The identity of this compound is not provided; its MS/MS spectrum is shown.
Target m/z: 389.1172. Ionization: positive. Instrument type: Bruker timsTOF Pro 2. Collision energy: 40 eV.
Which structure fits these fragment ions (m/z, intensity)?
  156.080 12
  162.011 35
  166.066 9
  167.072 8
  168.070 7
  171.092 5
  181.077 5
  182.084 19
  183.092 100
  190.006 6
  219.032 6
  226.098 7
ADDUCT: [M+H]+
NEUTRAL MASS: 388.1091
PRECURSOR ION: C22H18ClN4O+
FORMULA: C22H17ClN4O
SMILES: n1(-c2ccccc2)ncc2c1CCN(C(=O)c1ccc3ccc(Cl)cc3n1)C2
